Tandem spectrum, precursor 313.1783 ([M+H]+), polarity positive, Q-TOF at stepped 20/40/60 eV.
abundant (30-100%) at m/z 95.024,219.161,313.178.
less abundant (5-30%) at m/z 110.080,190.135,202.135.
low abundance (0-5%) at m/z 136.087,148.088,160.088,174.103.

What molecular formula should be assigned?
C16H20N6O
Translate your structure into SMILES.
O=C(c1cc[nH]n1)N1CC(c2nc(C3CC3)n[nH]2)C(C2CC2)C1
